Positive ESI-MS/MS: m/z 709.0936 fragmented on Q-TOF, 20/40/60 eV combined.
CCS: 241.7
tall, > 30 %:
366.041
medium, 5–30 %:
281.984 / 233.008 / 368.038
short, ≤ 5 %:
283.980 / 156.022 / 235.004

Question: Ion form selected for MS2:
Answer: [2M+Na]+
Question: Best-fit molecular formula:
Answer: C15H15F2NO2S2
Question: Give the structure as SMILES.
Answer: O=S(Cc1nc(-c2c(F)cccc2F)cs1)C1CCOCC1
